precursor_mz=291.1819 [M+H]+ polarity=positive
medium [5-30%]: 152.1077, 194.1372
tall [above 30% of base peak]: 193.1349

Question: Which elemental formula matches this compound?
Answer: C15H22N4O2
Question: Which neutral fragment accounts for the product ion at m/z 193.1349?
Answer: C4H6N2O
Question: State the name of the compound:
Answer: {1-[1-methyl-3-(oxan-4-yl)-1H-pyrazol-5-yl]ethyl}[(1,2-oxazol-3-yl)methyl]amine
Question: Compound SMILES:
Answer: CC(NCc1ccon1)c1cc(C2CCOCC2)nn1C
Question: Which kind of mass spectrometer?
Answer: Bruker timsTOF Pro 2
Question: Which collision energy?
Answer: 20 eV
Question: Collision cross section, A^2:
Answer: 166.5
